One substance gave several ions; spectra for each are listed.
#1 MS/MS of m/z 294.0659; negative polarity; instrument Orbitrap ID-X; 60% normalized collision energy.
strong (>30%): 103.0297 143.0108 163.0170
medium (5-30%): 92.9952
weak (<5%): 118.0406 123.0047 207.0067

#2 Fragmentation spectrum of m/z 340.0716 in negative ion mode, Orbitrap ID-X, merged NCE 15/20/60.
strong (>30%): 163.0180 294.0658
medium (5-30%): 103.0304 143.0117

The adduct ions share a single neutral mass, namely 295.0732 from 294.0659 as [M-H]-; 295.0734 from 340.0716 as [M+HCOO]-.
Formula: C14H9F4N3. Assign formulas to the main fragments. from the [M-H]- precursor, 163.0170 C7H3F4-, 143.0108 C7H2F3-, 103.0297 C6H3N2-. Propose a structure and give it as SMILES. N#Cc1ccc(NCc2cc(F)cc(C(F)(F)F)c2)cn1.
